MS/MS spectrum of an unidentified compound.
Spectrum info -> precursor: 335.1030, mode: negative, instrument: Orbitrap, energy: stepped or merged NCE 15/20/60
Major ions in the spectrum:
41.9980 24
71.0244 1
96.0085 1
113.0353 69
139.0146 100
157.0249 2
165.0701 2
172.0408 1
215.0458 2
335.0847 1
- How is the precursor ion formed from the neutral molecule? [M-H]-
- Neutral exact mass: 336.1110
- Diagnostic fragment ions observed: 41.9980 = cyanate
- Which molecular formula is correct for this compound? C19H16N2O4
- Index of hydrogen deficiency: 13
- What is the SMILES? N#CCC(NC(=O)OCC1c2ccccc2-c2ccccc21)C(=O)O
